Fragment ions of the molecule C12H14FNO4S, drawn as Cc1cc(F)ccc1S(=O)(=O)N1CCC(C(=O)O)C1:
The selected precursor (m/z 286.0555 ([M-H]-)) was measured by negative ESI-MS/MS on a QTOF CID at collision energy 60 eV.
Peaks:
63.9631 (Intensität 0.044) <O2S->, 64.9703 (Intensität 0.024) <HO2S->, 89.0396 (Intensität 0.083) <C7H5->, 109.0463 (Intensität 1.000) <C7H6F->, 124.0563 (Intensität 0.041)
173.0079 (Intensität 0.145) <C7H6FO2S->, 188.0204 (Intensität 0.032) <C7H7FNO2S->
CCS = 159.6
